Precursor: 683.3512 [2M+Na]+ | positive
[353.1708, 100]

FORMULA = C16H22N6O2
FRAGMENTS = 353.1708 C16H22N6NaO2+
INSTRUMENT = Bruker timsTOF Pro 2
COLLISION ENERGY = 40 eV
CCS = 264.0
